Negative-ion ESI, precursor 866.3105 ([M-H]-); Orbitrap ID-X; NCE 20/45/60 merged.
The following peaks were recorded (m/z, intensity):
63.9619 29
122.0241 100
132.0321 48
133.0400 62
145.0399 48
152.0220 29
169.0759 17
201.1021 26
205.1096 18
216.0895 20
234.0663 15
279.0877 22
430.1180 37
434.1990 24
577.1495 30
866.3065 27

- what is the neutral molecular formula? C45H50ClN7O7S
- Please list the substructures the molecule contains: amide, tertiary amine, aniline nitrogen, nitro, sulfonamide, benzene ring, pyridine
- Inferred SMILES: N1(c2ccc(C(=O)NS(=O)(=O)c3ccc(NCC4CCOCC4)c([N+](=O)[O-])c3)c(Oc3cnc4[nH]ccc4c3)c2)CCN(CC2=C(c3ccc(Cl)cc3)CC(C)(C)CC2)CC1
- Which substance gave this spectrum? Venetoclax
